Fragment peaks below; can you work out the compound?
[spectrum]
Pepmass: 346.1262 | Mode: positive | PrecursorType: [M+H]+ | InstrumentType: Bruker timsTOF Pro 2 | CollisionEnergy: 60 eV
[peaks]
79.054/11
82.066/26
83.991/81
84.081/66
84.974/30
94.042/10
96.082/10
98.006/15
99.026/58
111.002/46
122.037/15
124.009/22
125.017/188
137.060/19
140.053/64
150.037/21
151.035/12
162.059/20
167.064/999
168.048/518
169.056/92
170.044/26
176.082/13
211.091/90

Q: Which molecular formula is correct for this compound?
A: C14H23N3O3S2
Q: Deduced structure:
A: CC(C)Cc1nc(C(=O)NCCN2CCS(=O)(=O)CC2)cs1
